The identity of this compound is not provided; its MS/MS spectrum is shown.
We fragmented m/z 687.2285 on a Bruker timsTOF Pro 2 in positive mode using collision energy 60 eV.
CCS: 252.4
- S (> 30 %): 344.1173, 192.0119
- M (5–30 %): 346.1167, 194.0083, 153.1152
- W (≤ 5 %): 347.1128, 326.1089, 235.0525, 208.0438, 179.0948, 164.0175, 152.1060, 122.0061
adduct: [2M+H]+
neutral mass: 343.1103
precursor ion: C32H35N10O4S2+
fragments: 344.1173 C16H18N5O2S+, 164.0175 C8H6NOS+
formula: C16H17N5O2S
rdbe: 11
groups: amide; thiophene
smiles: CCc1nnc2n1CCN(C(=O)c1nc(-c3cccs3)oc1C)C2
name: 4-{3-ethyl-5H,6H,7H,8H-[1,2,4]triazolo[4,3-a]pyrazine-7-carbonyl}-5-methyl-2-(thiophen-2-yl)-1,3-oxazole
